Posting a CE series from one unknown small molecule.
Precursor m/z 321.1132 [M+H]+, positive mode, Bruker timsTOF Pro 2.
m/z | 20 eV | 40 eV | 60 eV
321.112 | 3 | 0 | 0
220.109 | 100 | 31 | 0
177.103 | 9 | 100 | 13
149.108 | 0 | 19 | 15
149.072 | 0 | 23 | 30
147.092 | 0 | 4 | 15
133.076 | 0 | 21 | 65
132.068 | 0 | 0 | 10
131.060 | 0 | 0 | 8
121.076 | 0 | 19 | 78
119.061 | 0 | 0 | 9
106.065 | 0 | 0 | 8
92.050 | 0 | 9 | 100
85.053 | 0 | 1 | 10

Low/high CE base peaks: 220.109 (C11H14N3O2+) / 92.050 (C6H6N+).
- MS2 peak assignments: 220.109 C11H14N3O2+, 177.103 C10H13N2O+, 149.108 C9H13N2+, 149.072 C8H9N2O+, 147.092 C9H11N2+, 133.076 C8H9N2+, 132.068 C8H8N2+, 121.076 C7H9N2+
- Formula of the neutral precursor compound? C13H16N6O2S
- Structure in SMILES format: C(=O)(NCc1cccnc1N1CCOCC1)Nc1nncs1
